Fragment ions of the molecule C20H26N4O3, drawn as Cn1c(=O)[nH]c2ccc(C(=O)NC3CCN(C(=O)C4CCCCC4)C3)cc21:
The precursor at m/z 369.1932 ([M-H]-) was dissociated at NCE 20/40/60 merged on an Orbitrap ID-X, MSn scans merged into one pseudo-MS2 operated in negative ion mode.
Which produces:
104.0381 59 C6H4N2-
129.0333 85 C7H3N3-
132.0329 999 C7H4N2O-
147.0563 784 C8H7N2O-
157.0282 217 C8H3N3O-
172.0516 229 C9H6N3O-
190.0622 140 C9H8N3O2-
369.1931 132 C20H25N4O3-
